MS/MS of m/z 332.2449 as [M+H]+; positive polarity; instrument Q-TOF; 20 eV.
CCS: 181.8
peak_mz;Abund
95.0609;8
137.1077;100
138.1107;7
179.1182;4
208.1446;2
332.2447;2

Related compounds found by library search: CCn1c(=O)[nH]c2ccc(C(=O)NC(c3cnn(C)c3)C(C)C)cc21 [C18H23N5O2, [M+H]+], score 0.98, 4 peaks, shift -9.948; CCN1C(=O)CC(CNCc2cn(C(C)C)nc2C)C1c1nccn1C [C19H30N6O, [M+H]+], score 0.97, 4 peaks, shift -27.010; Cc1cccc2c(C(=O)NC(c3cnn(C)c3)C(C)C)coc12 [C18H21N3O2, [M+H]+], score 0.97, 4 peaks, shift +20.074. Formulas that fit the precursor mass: C18H29N5O (+1.2 ppm), C18H37NS2 (+2.7 ppm), C16H34N3O2P (-3.7 ppm), C13H29F4N5 (+5.2 ppm), C18H34FNOS (+9.4 ppm); 9 CHNOPSFCl formulas within 10 ppm. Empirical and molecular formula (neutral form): C18H29N5O. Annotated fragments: 179.1182 C10H15N2O+; 137.1077 C8H13N2+; 95.0609 C5H7N2+. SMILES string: Cc1nn(C(C)C)cc1CNC(c1nccn1C)C1CCOCC1.
